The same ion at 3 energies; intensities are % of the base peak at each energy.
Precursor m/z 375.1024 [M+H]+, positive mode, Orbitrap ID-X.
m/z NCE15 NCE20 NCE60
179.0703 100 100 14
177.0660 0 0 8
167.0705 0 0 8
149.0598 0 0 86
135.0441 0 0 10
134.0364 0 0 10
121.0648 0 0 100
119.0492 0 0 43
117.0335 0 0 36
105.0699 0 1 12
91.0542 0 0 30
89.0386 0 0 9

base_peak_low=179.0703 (C10H11O3+); base_peak_high=121.0648 (C8H9O+)
- Major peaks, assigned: 179.0703 C10H11O3+; 149.0598 C9H9O2+; 135.0441 C8H7O2+; 134.0364 C8H6O2+; 121.0648 C8H9O+; 119.0492 C8H7O+; 117.0335 C8H5O+; 105.0699 C8H9+
- Proposed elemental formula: C18H18N2O5S
- Structure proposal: C(=O)(OC)c1ccc(OC)c(CN2C=NS(=O)(=O)c3ccc(C)cc32)c1
